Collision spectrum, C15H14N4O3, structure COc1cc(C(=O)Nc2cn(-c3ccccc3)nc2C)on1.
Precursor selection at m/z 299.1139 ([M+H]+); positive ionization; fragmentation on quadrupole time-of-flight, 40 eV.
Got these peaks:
184.0871 (35, C11H10N3+), 183.0794 (52), 173.0951 (69), 172.0873 (74, C10H10N3+), 157.0766 (27, C10H9N2+), 156.0680 (22, C10H8N2+), 130.0655 (35), 126.0192 (77, C5H4NO3+), 104.0500 (100), 98.0242 (91, C4H4NO2+), 77.0386 (25, C6H5+), 70.0290 (88, C3H4NO+)
